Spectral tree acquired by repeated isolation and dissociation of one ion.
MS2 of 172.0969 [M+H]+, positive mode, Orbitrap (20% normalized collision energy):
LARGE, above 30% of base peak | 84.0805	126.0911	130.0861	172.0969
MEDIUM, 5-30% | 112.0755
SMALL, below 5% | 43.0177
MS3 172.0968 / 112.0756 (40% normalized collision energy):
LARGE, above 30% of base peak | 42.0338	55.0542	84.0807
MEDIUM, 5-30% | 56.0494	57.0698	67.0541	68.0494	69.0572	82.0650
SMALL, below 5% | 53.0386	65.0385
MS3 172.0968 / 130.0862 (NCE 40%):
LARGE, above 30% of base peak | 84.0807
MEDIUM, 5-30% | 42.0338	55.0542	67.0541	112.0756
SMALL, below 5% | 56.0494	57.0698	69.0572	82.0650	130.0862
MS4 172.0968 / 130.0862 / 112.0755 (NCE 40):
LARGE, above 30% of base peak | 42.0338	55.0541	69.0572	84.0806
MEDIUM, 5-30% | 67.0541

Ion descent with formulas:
C8H14NO3+, minus C2H4O2 gives C6H10NO+
C8H14NO3+, minus C2H2O gives C6H12NO2+, minus H2O gives C6H10NO+
Deduce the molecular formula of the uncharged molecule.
C8H13NO3
Annotation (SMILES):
CC(=O)N1CCC(C)(C(=O)O)C1
